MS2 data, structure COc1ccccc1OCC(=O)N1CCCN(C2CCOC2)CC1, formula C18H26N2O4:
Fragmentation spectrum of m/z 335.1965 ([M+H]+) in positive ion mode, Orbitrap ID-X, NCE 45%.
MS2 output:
|Product m/z|int|
|:---|:---|
|58.065|42|
|70.065|20|
|72.080|16|
|83.073|15|
|84.080|21|
|99.068|49|
|100.075|100|
|101.107|16|
|112.075|18|
|114.091|29|
|122.036|39|
|126.091|37|
|137.059|98|
|169.133|23|
|171.149|46|
|222.112|50|
